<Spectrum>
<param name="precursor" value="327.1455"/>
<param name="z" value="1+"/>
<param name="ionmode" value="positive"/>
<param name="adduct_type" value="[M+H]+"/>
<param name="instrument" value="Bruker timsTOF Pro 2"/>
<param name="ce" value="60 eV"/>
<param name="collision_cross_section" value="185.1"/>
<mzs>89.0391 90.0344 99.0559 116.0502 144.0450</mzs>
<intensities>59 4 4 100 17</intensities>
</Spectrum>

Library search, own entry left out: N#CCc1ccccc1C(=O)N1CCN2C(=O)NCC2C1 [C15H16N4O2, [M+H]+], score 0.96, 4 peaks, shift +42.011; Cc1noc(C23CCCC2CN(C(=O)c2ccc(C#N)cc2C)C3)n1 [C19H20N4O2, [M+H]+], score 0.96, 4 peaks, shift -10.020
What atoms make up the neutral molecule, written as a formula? C17H18N4O3
Fragment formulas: 144.0450 C9H6NO+; 116.0502 C8H6N+; 99.0559 C4H7N2O+; 89.0391 C7H5+
Determine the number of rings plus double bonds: 11
Enter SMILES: Cc1cc(C#N)ccc1C(=O)NC1COCC1Oc1cnn(C)c1
Putative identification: 4-cyano-2-methyl-N-[(3S,4S)-4-[(1-methyl-1H-pyrazol-4-yl)oxy]oxolan-3-yl]benzamide
